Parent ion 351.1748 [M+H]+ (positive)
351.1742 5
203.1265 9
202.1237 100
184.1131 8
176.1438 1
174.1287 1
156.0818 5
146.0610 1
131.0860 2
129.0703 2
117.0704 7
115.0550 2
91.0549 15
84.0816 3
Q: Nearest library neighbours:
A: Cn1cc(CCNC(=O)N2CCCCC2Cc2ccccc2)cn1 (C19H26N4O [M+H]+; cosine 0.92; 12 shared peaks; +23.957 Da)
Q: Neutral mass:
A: 350.1664
Q: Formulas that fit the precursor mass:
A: C8H22ClF3N10 (+1.6 ppm), C14H25F2N4O2P (-2.3 ppm), C18H26N2O3S (+3.2 ppm), C11H23FN8O2S (+7.6 ppm), C18H29ClF2S (+8.2 ppm); 50 CHNOPSFCl formulas within 10 ppm
Q: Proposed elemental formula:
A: C18H26N2O3S
Q: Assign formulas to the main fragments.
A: 202.1237 C13H16NO+, 184.1131 C13H14N+, 156.0818 C11H10N+, 117.0704 C9H9+, 91.0549 C7H7+
Q: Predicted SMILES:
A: O=C(NC1CCCS(=O)(=O)C1)N1CCCCC1Cc1ccccc1
Q: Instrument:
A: Bruker timsTOF Pro 2
Q: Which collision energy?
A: 20/40/60 eV combined
Q: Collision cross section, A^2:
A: 178.9
